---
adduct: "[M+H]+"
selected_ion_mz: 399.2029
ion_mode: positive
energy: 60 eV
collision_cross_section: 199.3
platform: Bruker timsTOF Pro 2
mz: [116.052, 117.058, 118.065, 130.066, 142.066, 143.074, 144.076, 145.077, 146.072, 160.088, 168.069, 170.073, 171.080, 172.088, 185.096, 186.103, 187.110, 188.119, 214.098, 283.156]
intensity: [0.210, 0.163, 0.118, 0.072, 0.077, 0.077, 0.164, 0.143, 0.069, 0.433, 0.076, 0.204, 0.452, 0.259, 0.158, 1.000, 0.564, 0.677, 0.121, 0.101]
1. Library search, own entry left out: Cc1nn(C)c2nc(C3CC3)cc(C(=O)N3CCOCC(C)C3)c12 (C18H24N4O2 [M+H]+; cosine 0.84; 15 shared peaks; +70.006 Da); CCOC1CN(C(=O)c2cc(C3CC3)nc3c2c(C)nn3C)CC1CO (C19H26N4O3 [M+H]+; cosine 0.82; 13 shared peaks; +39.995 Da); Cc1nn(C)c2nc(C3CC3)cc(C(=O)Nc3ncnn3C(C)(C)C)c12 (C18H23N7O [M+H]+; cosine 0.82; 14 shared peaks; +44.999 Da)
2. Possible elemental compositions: C21H26N4O4 (+0.5 ppm), C14H28F6N4S (+4.4 ppm), C18H27F5N2O2 (-9.2 ppm); 87 CHNOPSFCl formulas within 10 ppm
3. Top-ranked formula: C21H26N4O4
4. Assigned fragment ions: 188.119 C11H14N3+, 186.103 C11H12N3+, 160.088 C9H10N3+
5. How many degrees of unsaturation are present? 11
6. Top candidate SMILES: Cc1nn(C)c2nc(C3CC3)cc(C(=O)N3CC(C(=O)O)C(C4CCOC4)C3)c12
